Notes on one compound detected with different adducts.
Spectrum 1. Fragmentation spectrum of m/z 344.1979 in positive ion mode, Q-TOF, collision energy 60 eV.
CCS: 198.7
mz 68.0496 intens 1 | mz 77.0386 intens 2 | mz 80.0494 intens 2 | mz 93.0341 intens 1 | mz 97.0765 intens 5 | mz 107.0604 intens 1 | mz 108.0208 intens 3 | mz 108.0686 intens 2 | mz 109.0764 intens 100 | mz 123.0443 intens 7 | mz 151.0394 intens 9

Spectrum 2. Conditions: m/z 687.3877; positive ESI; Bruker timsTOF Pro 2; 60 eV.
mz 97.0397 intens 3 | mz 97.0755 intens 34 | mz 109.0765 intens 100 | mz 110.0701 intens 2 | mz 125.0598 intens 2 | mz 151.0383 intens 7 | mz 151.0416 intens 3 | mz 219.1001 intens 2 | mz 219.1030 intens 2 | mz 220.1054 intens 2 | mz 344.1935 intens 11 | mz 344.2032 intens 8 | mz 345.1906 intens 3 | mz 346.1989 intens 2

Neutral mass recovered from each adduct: 343.1906 from 344.1979 as [M+H]+; 343.1902 from 687.3877 as [2M+H]+.
MolecularFormula:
C19H25N3O3
Peak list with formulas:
from the [2M+H]+ precursor, 151.0383 C8H7O3+, 109.0765 C6H9N2+, 97.0755 C5H9N2+
Translate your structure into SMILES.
COc1ccc(C(=O)NCc2cnn(C)c2C)cc1OC1CCCC1
